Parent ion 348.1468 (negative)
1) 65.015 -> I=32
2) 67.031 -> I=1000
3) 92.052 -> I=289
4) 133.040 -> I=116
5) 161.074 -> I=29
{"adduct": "[M-H]-", "neutral_mass": "349.1539", "candidate_formulas": "C10H21FN9O2P (+0.3 ppm), C19H19N5O2 (+0.6 ppm), C16H23ClF3N3 (+2.3 ppm), C14H19F4N5O (+4.3 ppm), C9H22F3N7O2S (+9.4 ppm); 54 CHNOPSFCl formulas within 10 ppm", "formula": "C19H19N5O2", "fragments": "133.040 C7H5N2O-; 92.052 C6H6N-; 67.031 C3H3N2-; 65.015 C3HN2-", "smiles": "O=C(CCn1cccn1)Nc1ccc(NC(=O)Nc2ccccc2)cc1", "name": "N-{4-[(phenylcarbamoyl)amino]phenyl}-3-(1H-pyrazol-1-yl)propanamide", "instrument": "Bruker timsTOF Pro 2", "collision_energy": "60 eV", "ccs": "194.1"}
